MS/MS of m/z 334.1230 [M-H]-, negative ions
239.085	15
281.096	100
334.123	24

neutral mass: 335.1304
formula: C16H21N3O3S
smiles: CC(=O)Nc1cc(S(=O)(=O)N(CCC#N)CC2CC2)ccc1C
instrument: Bruker timsTOF Pro 2
collision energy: 20 eV
ccs: 187.1
